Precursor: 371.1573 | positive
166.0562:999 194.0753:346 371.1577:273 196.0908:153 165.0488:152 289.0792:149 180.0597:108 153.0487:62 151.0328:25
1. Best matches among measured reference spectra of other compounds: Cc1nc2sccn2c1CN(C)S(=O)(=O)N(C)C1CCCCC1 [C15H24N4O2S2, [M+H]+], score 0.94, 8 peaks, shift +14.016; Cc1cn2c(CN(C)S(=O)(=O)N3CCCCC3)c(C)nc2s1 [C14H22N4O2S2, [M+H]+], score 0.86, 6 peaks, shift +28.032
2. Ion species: [M+H]+
3. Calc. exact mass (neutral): 370.1497
4. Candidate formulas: C16H26N4O2S2 (+0.8 ppm), C14H25F6O2P (+1.0 ppm), C13H19FN8O4 (-3.5 ppm), C12H24ClFN6O4 (-8.5 ppm); 89 CHNOPSFCl formulas within 10 ppm
5. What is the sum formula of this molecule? C16H26N4O2S2
6. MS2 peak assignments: 289.0792 C10H17N4O2S2+; 196.0908 C9H14N3S+; 194.0753 C9H12N3S+; 180.0597 C8H10N3S+; 166.0562 C8H10N2S+; 165.0488 C8H9N2S+; 153.0487 C7H9N2S+
7. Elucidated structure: Cc1cn2c(CN(C)S(=O)(=O)N(C)C3CCCCC3)c(C)nc2s1
8. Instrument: Bruker timsTOF Pro 2
9. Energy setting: 40 eV
10. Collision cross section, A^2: 187.3
